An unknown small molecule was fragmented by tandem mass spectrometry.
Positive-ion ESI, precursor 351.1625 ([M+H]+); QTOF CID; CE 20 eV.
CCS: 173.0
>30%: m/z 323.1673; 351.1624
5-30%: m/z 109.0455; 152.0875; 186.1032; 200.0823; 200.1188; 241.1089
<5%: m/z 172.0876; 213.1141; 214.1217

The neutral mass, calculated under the [M+H]+ assumption, is 351.1625 - 1.0073 = 350.1552 Da.
Neutral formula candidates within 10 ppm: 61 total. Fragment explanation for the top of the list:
C8H22F3N8O2P -0.9 ppm, 76%
C20H19FN4O +2.7 ppm, 90%
C10H17F3N10O +3.8 ppm, 87%
best_formula=C20H19FN4O ppm_error=+2.7 rdbe=13
The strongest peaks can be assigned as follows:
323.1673 C19H20FN4+, loss of carbon monoxide (CO)
241.1089 C13H13N4O+, loss of C7H7F
200.1188 C12H14N3+, loss of C8H6FNO
200.0823 C11H10N3O+, loss of C9H10FN
152.0875 C9H11FN+, loss of C11H9N3O
109.0455 C7H6F+, loss of C13H14N4O; fluorobenzyl
Fragmentation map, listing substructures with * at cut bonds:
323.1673 *CN(CCN(*)Cc1cccc(F)c1)c1nc2c(cc1C#N)CCC2
241.1089 *N1CCN(c2nc3c(cc2C#N)CCC3)CC1=O
200.1188 *CCN(C*)c1nc2c(cc1C#N)CCC2
200.0823 *C(=O)CN(*)c1nc2c(cc1C#N)CCC2
Which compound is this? 2-{4-[(3-fluorophenyl)methyl]-3-oxopiperazin-1-yl}-5H,6H,7H-cyclopenta[b]pyridine-3-carbonitrile, C20H19FN4O, SMILES N#Cc1cc2c(nc1N1CCN(Cc3cccc(F)c3)C(=O)C1)CCC2.
